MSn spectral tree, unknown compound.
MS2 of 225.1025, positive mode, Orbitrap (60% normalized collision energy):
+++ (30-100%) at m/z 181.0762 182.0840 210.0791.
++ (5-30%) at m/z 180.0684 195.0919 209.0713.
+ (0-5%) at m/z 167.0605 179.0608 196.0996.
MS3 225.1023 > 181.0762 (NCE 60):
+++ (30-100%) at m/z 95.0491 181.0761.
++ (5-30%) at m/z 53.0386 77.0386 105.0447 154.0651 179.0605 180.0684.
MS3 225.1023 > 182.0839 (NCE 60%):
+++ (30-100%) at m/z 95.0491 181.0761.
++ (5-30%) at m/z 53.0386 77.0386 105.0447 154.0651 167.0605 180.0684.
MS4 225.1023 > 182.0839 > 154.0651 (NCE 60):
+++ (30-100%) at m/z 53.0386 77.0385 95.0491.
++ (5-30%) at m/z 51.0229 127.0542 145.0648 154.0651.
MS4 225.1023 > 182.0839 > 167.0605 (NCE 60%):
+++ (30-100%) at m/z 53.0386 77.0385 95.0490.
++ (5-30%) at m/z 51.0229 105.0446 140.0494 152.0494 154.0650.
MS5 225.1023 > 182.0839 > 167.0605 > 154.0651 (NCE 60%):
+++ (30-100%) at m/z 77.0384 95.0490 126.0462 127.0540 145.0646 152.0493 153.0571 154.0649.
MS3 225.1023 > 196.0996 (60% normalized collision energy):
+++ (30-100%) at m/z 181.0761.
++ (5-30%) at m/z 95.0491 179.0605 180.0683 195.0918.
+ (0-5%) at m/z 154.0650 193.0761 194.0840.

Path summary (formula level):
C14H13N2O+ -(C2H4O)-> C12H9N2+
C14H13N2O+ -(C2H3O)-> C12H10N2+ -(CH2N)-> C11H8N+
C14H13N2O+ -(C2H3O)-> C12H10N2+ -(CH3)-> C11H7N2+
C14H13N2O+ -(CHO)-> C13H12N2+
1. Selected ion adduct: [M]+
2. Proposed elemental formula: C14H13N2O+
3. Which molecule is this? 1-methoxy-5-methylphenazin-5-ium
4. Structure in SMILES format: COc1cccc2c1nc1ccccc1[n+]2C
